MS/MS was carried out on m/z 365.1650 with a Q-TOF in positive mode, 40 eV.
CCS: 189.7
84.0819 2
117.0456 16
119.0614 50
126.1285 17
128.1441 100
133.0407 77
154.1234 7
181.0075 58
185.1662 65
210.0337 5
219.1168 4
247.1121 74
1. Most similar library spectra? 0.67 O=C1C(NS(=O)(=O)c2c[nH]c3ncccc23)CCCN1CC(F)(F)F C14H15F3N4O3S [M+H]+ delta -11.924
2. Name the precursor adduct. [M+H]+
3. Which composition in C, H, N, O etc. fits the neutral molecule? C17H24N4O3S
4. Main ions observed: 247.1121 C10H19N2O3S+, 185.1662 C10H21N2O+, 181.0075 C7H5N2O2S+, 154.1234 C9H16NO+, 128.1441 C8H18N+, 126.1285 C8H16N+, 119.0614 C7H7N2+, 117.0456 C7H5N2+
5. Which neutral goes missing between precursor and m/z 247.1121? C7H6N2
6. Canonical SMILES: C1C(CCC)CCCN1C(=O)CNS(=O)(=O)c1c[nH]c2ncccc12
7. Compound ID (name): N-[2-oxo-2-(3-propylpiperidin-1-yl)ethyl]-1H-pyrrolo[2,3-b]pyridine-3-sulfonamide
